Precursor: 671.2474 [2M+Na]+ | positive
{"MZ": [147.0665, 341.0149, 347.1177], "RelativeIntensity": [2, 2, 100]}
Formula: C16H18F2N2O3
Smiles: CC(=O)N1CC(C(=O)N2CCOC(c3ccc(F)c(F)c3)C2)C1
Instrument: Bruker timsTOF Pro 2
Collision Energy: stepped 20/40/60 eV
Ccs: 240.7
